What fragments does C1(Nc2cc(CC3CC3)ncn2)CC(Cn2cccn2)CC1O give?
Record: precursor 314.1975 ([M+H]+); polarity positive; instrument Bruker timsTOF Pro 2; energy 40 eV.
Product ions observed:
large, 30-100%: 150.1030 228.1500 246.1605
medium, 5-30%: 69.0454 77.0391 79.0548 109.0639 135.0794 162.1039 165.1027 200.1190 314.1987
